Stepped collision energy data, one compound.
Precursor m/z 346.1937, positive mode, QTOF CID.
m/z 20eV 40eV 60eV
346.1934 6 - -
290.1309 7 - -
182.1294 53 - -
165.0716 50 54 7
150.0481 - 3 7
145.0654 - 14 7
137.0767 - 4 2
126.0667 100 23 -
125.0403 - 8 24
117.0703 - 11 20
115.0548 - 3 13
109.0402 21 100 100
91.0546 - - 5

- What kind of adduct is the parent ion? [M+H]+
- Label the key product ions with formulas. 165.0716 C10H10FO+; 126.0667 C5H8N3O+; 125.0403 C7H6FO+; 117.0703 C9H9+; 115.0548 C9H7+
- Which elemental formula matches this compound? C19H24FN3O2
- What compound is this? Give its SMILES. c12cccc(F)c1OCCCC2NC(=O)c1cc(C)n(C(C)(C)C)n1
